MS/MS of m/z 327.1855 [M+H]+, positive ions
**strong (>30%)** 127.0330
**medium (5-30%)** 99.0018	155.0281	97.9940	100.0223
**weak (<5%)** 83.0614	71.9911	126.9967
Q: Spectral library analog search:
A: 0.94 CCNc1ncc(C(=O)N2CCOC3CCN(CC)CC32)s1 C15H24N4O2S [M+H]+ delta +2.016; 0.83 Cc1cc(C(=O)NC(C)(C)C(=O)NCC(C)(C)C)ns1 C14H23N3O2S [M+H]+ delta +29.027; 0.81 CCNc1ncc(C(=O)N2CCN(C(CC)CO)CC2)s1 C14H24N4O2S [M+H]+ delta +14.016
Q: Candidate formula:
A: C15H26N4O2S
Q: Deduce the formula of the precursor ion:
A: C15H27N4O2S+
Q: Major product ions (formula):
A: 155.0281 C6H7N2OS+; 127.0330 C5H7N2S+; 99.0018 C3H3N2S+; 97.9940 C3H2N2S+; 83.0614 C4H7N2+
Q: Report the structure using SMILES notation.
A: CCNc1ncc(C(=O)NCC2CN(CC(C)C)CCO2)s1
Q: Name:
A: 2-(ethylamino)-N-{[4-(2-methylpropyl)morpholin-2-yl]methyl}-1,3-thiazole-5-carboxamide
Q: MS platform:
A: Bruker timsTOF Pro 2
Q: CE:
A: 60 eV
Q: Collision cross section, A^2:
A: 186.8
